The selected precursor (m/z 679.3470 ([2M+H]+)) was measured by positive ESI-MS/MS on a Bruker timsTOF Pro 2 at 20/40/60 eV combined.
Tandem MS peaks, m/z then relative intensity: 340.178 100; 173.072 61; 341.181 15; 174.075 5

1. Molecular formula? C18H21N5O2
2. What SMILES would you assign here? Cc1noc(C2CCN(C(=O)c3ccc4c(c3)nc(C)n4C)CC2)n1
3. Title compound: 1,2-dimethyl-5-[4-(3-methyl-1,2,4-oxadiazol-5-yl)piperidine-1-carbonyl]-1H-1,3-benzodiazole
